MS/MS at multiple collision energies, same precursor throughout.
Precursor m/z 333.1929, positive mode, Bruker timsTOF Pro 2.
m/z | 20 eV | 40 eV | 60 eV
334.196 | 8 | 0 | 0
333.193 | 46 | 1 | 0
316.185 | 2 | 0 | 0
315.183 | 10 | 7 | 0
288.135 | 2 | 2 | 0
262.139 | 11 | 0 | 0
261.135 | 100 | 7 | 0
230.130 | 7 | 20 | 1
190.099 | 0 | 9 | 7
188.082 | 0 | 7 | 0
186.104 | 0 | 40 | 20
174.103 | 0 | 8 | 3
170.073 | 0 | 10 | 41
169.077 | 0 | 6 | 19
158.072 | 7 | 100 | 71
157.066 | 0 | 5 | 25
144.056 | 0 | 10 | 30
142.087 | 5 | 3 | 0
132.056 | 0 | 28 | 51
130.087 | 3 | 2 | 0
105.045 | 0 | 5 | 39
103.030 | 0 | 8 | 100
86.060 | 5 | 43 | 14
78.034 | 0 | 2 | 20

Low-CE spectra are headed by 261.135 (C13H17N4O2+); high-CE spectra are headed by 103.030 (C6H3N2+).
Which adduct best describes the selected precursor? [M+H]+
Fragmentation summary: 315.183 C17H23N4O2+, 261.135 C13H17N4O2+, 230.130 C13H16N3O+, 186.104 C11H12N3+, 170.073 C10H8N3+, 169.077 C11H9N2+, 158.072 C9H8N3+, 144.056 C8H6N3+
Formula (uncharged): C17H24N4O3
Translate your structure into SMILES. CN(C)C(=O)COCC1CN(c2ncccc2C#N)CC(C)(C)O1
Best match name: 2-{[4-(3-cyanopyridin-2-yl)-6,6-dimethylmorpholin-2-yl]methoxy}-N,N-dimethylacetamide
